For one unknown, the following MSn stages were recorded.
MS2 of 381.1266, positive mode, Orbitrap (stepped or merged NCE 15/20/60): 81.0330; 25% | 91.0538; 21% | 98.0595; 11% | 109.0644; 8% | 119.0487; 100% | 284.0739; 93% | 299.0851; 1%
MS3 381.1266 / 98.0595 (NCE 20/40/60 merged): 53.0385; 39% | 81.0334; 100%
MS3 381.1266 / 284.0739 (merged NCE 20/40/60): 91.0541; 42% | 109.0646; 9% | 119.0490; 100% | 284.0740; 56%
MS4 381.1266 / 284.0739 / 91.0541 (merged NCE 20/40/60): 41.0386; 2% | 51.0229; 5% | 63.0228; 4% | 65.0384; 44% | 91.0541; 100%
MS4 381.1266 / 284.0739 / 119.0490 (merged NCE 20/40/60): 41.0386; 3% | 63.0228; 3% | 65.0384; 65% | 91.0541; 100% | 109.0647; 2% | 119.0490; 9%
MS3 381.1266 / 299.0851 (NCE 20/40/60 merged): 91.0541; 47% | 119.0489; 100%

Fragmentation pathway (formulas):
C21H21N2O3S+, minus C16H13NO2S gives C5H8NO+
C21H21N2O3S+, minus C5H7NO gives C16H14NO2S+, minus C9H7NO2S gives C7H7+
C21H21N2O3S+, minus C5H7NO gives C16H14NO2S+, minus C8H7NOS gives C8H7O+
C21H21N2O3S+, minus C5H6O gives C16H15N2O2S+
ADDUCT	[M+H]+
FORMULA	C21H20N2O3S
SMILES	O=C(NCc1ccco1)c1c(NC(=O)c2ccccc2C)sc2c1CCC2
